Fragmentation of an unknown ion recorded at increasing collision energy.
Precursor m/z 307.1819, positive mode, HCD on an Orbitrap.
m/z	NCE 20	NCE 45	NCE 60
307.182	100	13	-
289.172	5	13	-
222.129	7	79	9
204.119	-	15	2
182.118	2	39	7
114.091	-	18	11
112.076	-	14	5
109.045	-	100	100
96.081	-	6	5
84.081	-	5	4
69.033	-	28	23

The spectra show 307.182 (C17H24FN2O2+) as the strongest signal at low energy, with 109.045 (C7H6F+) taking its place at high energy.
{"adduct": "[M+H]+", "fragments": "289.172 C17H22FN2O+; 222.129 C13H17FNO+; 204.119 C13H15FN+; 182.118 C10H16NO2+; 114.091 C6H12NO+; 112.076 C6H10NO+; 109.045 C7H6F+; 69.033 C4H5O+", "formula": "C17H23FN2O2", "smiles": "O=C(NC1CN(Cc2cccc(F)c2)CCC1CO)C1CC1"}
